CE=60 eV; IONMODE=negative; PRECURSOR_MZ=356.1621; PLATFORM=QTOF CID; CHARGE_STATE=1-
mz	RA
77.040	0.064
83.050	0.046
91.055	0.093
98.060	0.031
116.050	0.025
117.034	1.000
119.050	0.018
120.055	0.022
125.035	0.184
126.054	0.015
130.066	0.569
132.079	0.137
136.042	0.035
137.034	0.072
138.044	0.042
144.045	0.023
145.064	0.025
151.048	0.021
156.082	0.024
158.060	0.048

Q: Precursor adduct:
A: [M-H]-
Q: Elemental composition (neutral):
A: C19H23N3O4
Q: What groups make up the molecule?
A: amide; benzene ring; morpholine; pyrimidine
Q: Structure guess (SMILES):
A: N1(C(=O)CCc2c(C)[nH]c(=O)[nH]c2=O)CC(C)OCC1c1ccccc1
